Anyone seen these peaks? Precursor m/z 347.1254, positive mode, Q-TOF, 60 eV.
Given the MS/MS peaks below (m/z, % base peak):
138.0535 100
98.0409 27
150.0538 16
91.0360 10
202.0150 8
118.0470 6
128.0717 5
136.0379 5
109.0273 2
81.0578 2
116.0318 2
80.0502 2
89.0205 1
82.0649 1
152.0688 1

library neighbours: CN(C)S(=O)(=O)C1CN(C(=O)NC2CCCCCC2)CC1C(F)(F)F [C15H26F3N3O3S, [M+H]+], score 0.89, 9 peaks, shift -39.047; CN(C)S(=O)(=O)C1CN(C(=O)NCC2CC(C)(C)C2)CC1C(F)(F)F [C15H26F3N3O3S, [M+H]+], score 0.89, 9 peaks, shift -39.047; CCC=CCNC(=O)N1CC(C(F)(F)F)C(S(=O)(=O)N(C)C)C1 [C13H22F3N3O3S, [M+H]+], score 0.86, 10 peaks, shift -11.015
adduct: [M+H]+
candidate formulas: C15H23O7P (0.0 ppm), C12H21F3N2O4S (+2.1 ppm), C11H19FN8S2 (+6.7 ppm), C11H27N2O4PS2 (+9.1 ppm); 87 CHNOPSFCl formulas within 10 ppm
formula: C12H21F3N2O4S
fragments: 202.0150 C5H7F3NO2S+; 138.0535 C5H7F3N+; 128.0717 C6H10NO2+; 118.0470 C5H6F2N+; 91.0360 C4H5F2+
smiles: CN(C)S(=O)(=O)C1CN(C(=O)COC(C)C)CC1C(F)(F)F
